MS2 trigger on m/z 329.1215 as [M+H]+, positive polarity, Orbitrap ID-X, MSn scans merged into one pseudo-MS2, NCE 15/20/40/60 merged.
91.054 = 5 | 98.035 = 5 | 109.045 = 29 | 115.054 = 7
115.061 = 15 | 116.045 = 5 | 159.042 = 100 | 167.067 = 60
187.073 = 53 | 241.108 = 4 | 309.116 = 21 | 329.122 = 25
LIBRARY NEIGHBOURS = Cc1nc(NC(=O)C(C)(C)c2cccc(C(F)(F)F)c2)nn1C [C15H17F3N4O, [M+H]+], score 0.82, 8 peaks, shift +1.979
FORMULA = C14H15F3N4O2
SMILES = FC(F)(F)c1cccc(C(C)(C)C(=O)NCc2n[nH]c(=O)[nH]2)c1
